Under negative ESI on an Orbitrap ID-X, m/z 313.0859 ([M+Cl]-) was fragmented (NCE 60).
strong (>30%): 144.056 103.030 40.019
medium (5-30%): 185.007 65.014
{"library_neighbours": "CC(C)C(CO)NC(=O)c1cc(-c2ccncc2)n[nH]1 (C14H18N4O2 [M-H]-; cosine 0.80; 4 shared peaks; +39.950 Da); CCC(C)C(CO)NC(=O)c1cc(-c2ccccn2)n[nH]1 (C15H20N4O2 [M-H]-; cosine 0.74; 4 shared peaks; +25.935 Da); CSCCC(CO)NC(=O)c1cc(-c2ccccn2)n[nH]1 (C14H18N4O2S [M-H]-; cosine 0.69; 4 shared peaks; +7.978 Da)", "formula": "C16H14N4O", "smiles": "c1(-c2ccncc2)cc(C(=O)NCc2ccccc2)[nH]n1"}
